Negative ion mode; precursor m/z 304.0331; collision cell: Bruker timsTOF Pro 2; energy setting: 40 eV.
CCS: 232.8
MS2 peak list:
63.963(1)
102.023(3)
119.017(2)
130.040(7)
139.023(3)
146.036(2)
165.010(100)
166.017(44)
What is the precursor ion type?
[M-H]-
Determine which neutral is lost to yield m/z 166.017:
C4H7FO2S
Which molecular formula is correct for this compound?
C11H13ClFN3O2S
Unsaturation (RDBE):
6
Canonical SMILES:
O=S(=O)(CCCCF)Nc1ccc(Cl)c2cn[nH]c12
